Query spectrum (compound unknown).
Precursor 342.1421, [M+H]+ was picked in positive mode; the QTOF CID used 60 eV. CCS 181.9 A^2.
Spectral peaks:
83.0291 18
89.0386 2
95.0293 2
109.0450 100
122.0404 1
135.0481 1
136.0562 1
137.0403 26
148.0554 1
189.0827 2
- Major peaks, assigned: 137.0403 C8H6FO+; 109.0450 C7H6F+
- Deduce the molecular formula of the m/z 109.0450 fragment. C7H6F+
- Which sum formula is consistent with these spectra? C19H17F2N3O
- Note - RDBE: 12
- SMILES: O=C(NCCc1ccn(-c2ccc(F)cc2)n1)c1ccc(CF)cc1
